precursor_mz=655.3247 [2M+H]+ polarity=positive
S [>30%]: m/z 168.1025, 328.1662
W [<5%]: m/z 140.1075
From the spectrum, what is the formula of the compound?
C18H21N3O3
Top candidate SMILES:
CC(C)C(=O)N1CCCC1C(=O)Nc1cccc(-c2ncco2)c1
Compound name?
1-(2-methylpropanoyl)-N-[3-(1,3-oxazol-2-yl)phenyl]pyrrolidine-2-carboxamide
MS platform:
Bruker timsTOF Pro 2
Energy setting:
20 eV
CCS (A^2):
242.9
